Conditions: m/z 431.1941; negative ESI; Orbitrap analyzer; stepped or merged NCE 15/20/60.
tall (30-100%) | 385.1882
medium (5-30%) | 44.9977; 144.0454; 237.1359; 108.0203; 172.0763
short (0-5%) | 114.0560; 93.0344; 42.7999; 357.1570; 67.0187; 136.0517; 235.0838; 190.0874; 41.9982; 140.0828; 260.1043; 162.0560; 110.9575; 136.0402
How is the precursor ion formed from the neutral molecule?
[M+HCOO]-
So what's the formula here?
C20H26N4O4
What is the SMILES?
CCOc1ccccc1C(=O)N1CCCC1C(=O)Nc1cnn(CCOC)c1
